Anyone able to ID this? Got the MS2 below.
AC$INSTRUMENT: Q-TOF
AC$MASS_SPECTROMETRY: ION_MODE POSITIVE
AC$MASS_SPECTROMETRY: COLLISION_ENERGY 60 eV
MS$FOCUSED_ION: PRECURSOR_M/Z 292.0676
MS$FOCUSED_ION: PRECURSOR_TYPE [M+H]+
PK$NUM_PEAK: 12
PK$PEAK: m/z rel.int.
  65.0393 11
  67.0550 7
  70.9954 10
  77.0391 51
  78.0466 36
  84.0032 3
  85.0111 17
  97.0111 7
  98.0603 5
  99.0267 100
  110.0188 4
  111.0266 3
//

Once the [M+H]+ adduct is accounted for, M = 292.0676 - 1.0073 = 291.0603 Da.
Taking C11H17NO4S2 from the 48 candidates at 10 ppm (+1.5 ppm error, RDBE 4).
Fragment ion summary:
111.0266 C6H7S+, loss of C5H11NO4S
110.0188 C6H6S+, loss of C5H12NO4S
99.0267 C5H7S+, loss of C6H11NO4S
98.0603 C5H8NO+, loss of C6H10O3S2
97.0111 C5H5S+, loss of C6H13NO4S
85.0111 C4H5S+, loss of C7H13NO4S
84.0032 C4H4S+, loss of C7H14NO4S
67.0550 C5H7+, loss of C6H11NO4S2
65.0393 C5H5+, loss of C6H13NO4S2
Fragment-to-structure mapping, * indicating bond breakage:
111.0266 *c1ccc(CC)s1
110.0188 *c1ccc(CC)s1
99.0267 *Cc1ccc(*)s1
98.0603 *CC1CN(*)CCO1
We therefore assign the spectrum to CCc1ccc(S(=O)(=O)N2CCOC(CO)C2)s1, a compound of formula C11H17NO4S2.
Chiral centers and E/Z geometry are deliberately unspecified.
